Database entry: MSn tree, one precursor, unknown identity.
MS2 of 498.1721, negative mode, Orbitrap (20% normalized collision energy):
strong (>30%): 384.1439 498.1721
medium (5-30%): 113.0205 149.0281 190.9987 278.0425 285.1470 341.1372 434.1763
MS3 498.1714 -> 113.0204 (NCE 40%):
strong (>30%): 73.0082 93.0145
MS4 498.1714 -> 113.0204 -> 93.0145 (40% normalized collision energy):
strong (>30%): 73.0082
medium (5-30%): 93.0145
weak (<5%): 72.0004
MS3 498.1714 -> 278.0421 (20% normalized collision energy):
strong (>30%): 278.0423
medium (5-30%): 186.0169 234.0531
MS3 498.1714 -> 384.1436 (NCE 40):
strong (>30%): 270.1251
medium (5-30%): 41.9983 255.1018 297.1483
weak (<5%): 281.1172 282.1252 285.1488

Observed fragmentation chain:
C27H26F2NO6- -(C21H23NO6)-> C6H3F2- -(FH)-> C6H2F-
C27H26F2NO6- -(C6H4F2)-> C21H22NO6-
The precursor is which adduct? [M-H]-. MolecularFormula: C27H27F2NO6. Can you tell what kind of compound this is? Amino acids, peptides, and analogues. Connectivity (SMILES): O=C(NC(Cc1ccc(-c2c(OC)cc(COCC)cc2OC)cc1)C(=O)O)c1c(F)cccc1F. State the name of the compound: Firategrast.
